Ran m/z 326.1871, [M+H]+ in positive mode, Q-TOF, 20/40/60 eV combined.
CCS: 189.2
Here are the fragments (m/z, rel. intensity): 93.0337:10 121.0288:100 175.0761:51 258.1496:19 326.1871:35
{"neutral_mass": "325.1790", "precursor_ion": "C19H24N3O2+", "fragments": "258.1496 C16H20NO2+, 175.0761 C11H11O2+, 121.0288 C7H5O2+, 93.0337 C6H5O+", "formula": "C19H23N3O2", "smiles": "O=C(c1ccc(OCC2CC2)cc1)N1CCCC(n2ccnc2)C1", "name": "1-[4-(cyclopropylmethoxy)benzoyl]-3-(1H-imidazol-1-yl)piperidine"}
